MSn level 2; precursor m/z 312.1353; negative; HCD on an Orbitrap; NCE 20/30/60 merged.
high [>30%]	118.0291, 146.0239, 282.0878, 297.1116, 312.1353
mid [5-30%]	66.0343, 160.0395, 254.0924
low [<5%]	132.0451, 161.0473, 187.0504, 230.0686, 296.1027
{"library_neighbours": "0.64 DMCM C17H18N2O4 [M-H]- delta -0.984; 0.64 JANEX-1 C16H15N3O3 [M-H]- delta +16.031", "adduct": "[M-H]-", "formula": "C17H19N3O3", "smiles": "COc1cc2cc(C(=O)NCCn3cccc3)[nH]c2cc1OC"}
